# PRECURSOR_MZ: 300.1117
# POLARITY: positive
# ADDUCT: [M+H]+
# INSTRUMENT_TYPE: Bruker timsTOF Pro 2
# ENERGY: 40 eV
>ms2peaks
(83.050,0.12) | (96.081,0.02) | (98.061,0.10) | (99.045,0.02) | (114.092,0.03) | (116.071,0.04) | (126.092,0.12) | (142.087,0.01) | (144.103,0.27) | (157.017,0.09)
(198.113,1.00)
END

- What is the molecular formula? C13H18ClN3O3
- Write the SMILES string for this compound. O=C(CCn1cc(Cl)cn1)N1CCOCC12CCOC2
